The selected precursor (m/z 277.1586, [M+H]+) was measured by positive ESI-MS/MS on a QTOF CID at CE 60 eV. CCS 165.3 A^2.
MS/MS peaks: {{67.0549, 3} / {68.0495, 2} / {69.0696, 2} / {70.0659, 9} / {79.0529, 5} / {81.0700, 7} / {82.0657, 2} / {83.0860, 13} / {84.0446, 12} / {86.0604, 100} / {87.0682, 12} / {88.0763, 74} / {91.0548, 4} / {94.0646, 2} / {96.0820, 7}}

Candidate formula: C12H24N2O3S. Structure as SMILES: O=S(=O)(NCCC1CCCCC1)N1CCOCC1.
